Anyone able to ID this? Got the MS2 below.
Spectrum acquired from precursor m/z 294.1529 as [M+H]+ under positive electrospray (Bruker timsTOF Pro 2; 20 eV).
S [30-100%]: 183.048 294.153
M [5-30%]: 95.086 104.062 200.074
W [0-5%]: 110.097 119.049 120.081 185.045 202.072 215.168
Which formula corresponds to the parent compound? C16H23NO2S. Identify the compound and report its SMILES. CS(=O)(=O)Cc1ccc(CNC2CC3CCC2C3)cc1.
